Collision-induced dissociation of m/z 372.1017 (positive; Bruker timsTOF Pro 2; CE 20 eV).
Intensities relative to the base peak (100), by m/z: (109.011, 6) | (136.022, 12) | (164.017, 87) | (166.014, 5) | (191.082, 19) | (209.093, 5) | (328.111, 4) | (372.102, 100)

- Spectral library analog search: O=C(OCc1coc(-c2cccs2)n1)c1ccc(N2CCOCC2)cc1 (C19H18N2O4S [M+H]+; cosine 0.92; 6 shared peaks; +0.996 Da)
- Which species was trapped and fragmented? [M+H]+
- Determine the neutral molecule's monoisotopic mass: 371.0940
- Possible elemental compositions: C18H17N3O4S (+1.2 ppm), C15H24ClF2NOS2 (-3.1 ppm), C11H19F6N3S2 (+5.3 ppm), C9H16F3N9S2 (+5.9 ppm); 123 CHNOPSFCl formulas within 10 ppm
- What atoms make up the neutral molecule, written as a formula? C18H17N3O4S
- What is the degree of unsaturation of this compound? 12
- Which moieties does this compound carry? ester; pyridine; morpholine; thiophene
- Elucidated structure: O=C(OCc1coc(-c2cccs2)n1)c1ccc(N2CCOCC2)nc1
